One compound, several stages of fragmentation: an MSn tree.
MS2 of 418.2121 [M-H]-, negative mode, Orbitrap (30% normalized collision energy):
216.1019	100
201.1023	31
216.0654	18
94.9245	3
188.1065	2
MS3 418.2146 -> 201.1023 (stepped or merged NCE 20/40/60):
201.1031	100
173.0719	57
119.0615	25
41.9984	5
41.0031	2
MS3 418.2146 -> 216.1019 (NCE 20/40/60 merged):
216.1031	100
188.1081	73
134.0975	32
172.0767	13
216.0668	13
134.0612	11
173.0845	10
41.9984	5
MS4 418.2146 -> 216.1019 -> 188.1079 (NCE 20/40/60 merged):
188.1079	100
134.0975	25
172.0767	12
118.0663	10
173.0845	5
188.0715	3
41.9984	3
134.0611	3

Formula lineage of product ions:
C25H28N3O3- -(C13H15NO2)-> C12H13N2O-
C25H28N3O3- -(C12H14N2O)-> C13H14NO2- -(CO)-> C12H14NO-
{"formula": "C25H29N3O3", "name": "1-(3-CYCLOBUTANEAMIDOPHENYL)-5-OXO-N-[4-(PROPAN-2-YL)PHENYL]PYRROLIDINE-3-CARBOXAMIDE", "smiles": "CC(C)c1ccc(NC(=O)C2CC(=O)N(c3cccc(NC(=O)C4CCC4)c3)C2)cc1"}
